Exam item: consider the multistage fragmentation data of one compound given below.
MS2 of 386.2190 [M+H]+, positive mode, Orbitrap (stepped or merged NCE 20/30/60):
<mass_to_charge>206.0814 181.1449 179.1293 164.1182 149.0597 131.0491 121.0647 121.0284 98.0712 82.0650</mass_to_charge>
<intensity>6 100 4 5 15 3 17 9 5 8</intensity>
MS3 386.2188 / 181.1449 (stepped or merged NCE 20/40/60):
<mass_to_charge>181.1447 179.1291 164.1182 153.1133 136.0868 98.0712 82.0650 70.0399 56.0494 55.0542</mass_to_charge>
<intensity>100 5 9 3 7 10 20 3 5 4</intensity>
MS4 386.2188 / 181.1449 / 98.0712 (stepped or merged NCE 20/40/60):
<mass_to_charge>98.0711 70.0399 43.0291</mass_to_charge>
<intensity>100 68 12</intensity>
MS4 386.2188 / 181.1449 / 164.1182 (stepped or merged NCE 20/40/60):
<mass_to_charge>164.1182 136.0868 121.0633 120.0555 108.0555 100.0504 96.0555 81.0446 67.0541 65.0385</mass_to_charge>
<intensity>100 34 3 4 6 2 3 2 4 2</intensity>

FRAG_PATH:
C20H28N5O3+, minus C11H11NO3 gives C9H17N4+, minus C5H9N gives C4H8N3+
C20H28N5O3+, minus C11H11NO3 gives C9H17N4+, minus H3N gives C9H14N3+
- Chemical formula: C20H27N5O3
- Structure, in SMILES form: CCOc1ccccc1C(=O)NCC(=O)N1CCC(c2nncn2CC)CC1
